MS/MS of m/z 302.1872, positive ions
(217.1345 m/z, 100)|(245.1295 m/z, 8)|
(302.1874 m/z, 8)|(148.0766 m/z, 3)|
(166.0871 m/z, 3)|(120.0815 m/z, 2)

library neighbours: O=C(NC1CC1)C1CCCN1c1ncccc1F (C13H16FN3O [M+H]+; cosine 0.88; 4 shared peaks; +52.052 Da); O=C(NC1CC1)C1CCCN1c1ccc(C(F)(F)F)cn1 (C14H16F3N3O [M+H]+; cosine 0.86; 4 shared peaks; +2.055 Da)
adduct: [M+H]+
candidate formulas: C9H25ClFN7O (+2.0 ppm), C17H23N3O2 (+3.0 ppm), C11H25F2N3O4 (-4.6 ppm), C14H27N3O2S (-8.2 ppm); 16 CHNOPSFCl formulas within 10 ppm
formula: C17H23N3O2
groups: amide; pyridine; pyrrolidine
smiles: CC(C)c1cccc(C(=O)N2CCCC2C(=O)NC2CC2)n1
instrument: Bruker timsTOF Pro 2
collision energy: 20 eV
ccs: 172.6
